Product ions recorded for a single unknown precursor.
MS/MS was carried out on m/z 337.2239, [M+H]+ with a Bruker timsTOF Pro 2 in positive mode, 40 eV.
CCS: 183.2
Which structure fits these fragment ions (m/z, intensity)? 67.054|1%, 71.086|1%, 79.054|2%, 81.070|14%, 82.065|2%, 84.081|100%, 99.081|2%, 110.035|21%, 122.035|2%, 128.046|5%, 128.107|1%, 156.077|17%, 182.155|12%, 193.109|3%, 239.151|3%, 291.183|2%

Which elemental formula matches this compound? C17H28N4O3. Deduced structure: CCOC(=O)c1cnn(C2CCN(C(=O)CCC(C)C)CC2)c1N.
